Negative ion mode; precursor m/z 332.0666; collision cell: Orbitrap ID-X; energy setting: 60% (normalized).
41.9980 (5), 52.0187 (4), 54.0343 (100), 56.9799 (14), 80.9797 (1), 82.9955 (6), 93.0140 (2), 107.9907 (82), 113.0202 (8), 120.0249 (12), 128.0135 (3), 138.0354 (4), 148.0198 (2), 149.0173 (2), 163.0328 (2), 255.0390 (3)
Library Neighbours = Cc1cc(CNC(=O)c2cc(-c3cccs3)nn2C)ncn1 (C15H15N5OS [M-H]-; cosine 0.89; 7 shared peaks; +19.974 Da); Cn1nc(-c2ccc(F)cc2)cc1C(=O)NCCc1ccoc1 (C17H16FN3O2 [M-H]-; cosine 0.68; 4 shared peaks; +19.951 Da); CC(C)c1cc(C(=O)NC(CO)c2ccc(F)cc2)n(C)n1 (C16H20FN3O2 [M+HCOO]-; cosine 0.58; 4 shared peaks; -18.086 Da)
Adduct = [M-H]-
Candidate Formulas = C10H21ClNO7P (-1.6 ppm), C16H13F2N3OS (-2.6 ppm), C10H13ClFN7O3 (-4.1 ppm), C11H16F4NO4P (-4.3 ppm); 44 CHNOPSFCl formulas within 5 ppm
Formula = C16H13F2N3OS
Smiles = Cn1nc(-c2cccs2)cc1C(=O)NCc1ccc(F)cc1F
